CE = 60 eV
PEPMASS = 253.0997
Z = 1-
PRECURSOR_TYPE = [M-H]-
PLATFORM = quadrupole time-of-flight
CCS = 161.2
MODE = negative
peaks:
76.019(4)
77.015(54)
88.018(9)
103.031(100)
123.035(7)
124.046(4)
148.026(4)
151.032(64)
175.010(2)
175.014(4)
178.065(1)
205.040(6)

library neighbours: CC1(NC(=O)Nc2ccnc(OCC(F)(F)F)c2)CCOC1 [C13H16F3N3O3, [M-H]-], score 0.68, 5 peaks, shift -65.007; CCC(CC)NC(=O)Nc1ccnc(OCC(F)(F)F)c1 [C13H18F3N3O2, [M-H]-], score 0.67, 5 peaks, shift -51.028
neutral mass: 254.1067
candidate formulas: C12H15FN2O3 (+1.2 ppm), C14H19ClO2 (-1.5 ppm), C8H14N8S (+3.0 ppm), C7H19ClN6S (-4.2 ppm), C6H16FN6O2P (+5.3 ppm); 19 CHNOPSFCl formulas within 10 ppm
formula: C12H15FN2O3
smiles: C(=O)(Nc1ccc(NC(=O)C(C)C)cc1F)OC
name: methyl N-[2-fluoro-4-(2-methylpropanamido)phenyl]carbamate
